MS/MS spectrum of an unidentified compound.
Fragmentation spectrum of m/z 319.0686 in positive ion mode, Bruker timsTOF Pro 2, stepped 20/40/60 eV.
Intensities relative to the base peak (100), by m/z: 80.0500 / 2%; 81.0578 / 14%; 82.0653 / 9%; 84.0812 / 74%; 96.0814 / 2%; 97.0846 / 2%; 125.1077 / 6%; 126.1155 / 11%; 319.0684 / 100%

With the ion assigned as [M+H]+, the free molecule has mass 319.0686 - 1.0073 = 318.0613.
10 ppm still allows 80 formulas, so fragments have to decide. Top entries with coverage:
C11H15N2O7P -1.1 ppm, 98%
C14H14N4OS2 +1.3 ppm, 98%
C12H15ClN2O6 -1.7 ppm, 98%
C13H16ClFN2O2S +2.6 ppm, 98%
C10H15Cl2F3N4 -4.0 ppm, 98%
Fragment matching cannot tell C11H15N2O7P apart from C13H16ClFN2O2S; the correct formula is C13H16ClFN2O2S (+2.6 ppm, RDBE 6).
Breaking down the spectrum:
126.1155 C7H14N2+, loss of C6H3ClFO2S
125.1077 C7H13N2+, loss of C6H4ClFO2S
84.0812 C5H10N+, loss of C8H7ClFNO2S
82.0653 C5H8N+, loss of C8H9ClFNO2S
81.0578 C5H7N+, loss of C8H10ClFNO2S
Fragment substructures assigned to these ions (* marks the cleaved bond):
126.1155 *N1CCN2CCCC2C1
125.1077 *N1CCN2CCCC2C1
Pretty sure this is O=S(=O)(c1ccc(Cl)cc1F)N1CCN2CCCC2C1 - formula checks out as C13H16ClFN2O2S.
